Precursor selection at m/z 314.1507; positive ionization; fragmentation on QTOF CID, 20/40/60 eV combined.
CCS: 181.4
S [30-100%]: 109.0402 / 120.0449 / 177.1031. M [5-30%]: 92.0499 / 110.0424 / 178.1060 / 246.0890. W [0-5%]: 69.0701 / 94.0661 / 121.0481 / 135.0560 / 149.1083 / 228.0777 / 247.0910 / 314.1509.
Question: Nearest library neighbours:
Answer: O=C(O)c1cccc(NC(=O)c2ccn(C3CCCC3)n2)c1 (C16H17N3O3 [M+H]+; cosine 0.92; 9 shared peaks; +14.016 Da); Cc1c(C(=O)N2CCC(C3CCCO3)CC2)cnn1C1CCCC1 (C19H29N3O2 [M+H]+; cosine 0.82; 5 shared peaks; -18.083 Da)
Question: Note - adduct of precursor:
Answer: [M+H]+
Question: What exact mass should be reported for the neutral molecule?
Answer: 313.1426
Question: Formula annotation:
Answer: C17H19N3O3
Question: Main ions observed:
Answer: 246.0890 C12H12N3O3+; 177.1031 C10H13N2O+; 120.0449 C7H6NO+; 109.0402 C5H5N2O+; 92.0499 C6H6N+
Question: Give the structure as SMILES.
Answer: c1c(C(=O)Nc2cccc(C(=O)O)c2)nn(C(C)C2CC2)c1C
